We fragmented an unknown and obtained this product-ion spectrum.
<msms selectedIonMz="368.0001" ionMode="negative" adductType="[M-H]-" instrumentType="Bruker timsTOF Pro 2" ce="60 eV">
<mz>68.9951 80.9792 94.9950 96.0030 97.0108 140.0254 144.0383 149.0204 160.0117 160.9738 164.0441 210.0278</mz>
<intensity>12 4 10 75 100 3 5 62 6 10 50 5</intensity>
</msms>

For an [M-H]- ion, the uncharged species has mass 368.0001 + 1.0073 = 369.0074 Da.
Taking C11H10F3N3O4S2 from the 158 candidates at 10 ppm (+2.4 ppm error, RDBE 7).
Fragment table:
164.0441 C5H5F3N3-, loss of C6H4O4S2
160.9738 C5H5O2S2-, loss of C6H4F3N3O2
144.0383 C5H4F2N3-, loss of C6H5FO4S2
80.9792 C4HS-, loss of C7H8F3N3O4S
68.9951 CF3-, loss of C10H9N3O4S2
Structural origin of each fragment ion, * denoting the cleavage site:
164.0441 *Nc1cn(C)nc1C(F)(F)F
160.9738 *c1cc(S(*)(=O)=O)c(C)s1
68.9951 *C(F)(F)F
Here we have 5-methyl-4-{[1-methyl-3-(trifluoromethyl)-1H-pyrazol-4-yl]sulfamoyl}thiophene-2-carboxylic acid, C11H10F3N3O4S2, whose SMILES is Cc1sc(C(=O)O)cc1S(=O)(=O)Nc1cn(C)nc1C(F)(F)F.
